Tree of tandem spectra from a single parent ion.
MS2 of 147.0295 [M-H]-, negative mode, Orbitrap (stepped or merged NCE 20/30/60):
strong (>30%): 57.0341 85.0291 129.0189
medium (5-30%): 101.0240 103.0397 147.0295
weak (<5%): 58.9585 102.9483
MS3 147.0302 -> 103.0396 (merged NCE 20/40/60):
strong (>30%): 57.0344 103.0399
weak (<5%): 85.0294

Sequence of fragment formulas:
C5H7O5- -(CO2)-> C4H7O3-
1. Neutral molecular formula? C5H8O5
2. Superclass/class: Organic acids and derivatives > Hydroxy acids and derivatives > Short-chain hydroxy acids and derivatives
3. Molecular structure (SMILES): O=C(O)CCC(O)C(=O)O
4. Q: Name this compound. (2S)-2-hydroxypentanedioic acid
